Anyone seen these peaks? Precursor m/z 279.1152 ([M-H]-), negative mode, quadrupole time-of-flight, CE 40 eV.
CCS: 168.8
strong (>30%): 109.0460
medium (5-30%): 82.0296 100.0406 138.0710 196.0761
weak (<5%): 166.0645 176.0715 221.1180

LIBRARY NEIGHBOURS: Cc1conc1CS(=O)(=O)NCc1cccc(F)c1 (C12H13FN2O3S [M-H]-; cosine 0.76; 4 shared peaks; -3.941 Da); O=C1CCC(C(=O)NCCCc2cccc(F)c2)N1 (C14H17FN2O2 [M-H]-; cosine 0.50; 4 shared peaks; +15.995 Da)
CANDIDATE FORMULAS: C14H17FN2O3 (+0.6 ppm), C17H16N2O2 (+4.6 ppm), C12H14F2N6 (-8.3 ppm); 25 CHNOPSFCl formulas within 10 ppm
FORMULA: C14H17FN2O3
GROUPS: amide; lactam; benzene ring; morpholine; aryl fluoride
SMILES: Cc1ccc(CNC(=O)CN2CCOCC2=O)cc1F
NAME: N-[(3-fluoro-4-methylphenyl)methyl]-2-(3-oxomorpholin-4-yl)acetamide
